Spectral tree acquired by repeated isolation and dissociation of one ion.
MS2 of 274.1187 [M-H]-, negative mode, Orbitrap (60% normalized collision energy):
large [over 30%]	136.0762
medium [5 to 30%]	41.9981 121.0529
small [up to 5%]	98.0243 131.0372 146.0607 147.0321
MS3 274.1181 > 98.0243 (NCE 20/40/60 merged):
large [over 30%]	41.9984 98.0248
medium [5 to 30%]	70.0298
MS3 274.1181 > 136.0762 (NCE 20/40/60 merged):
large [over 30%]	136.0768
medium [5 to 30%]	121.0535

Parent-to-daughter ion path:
C14H16N3O3- -(C6H6N2O2)-> C8H10NO-
1. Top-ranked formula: C14H17N3O3
2. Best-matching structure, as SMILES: Cc1noc(CCC(=O)Nc2cc(CC)ccc2O)n1
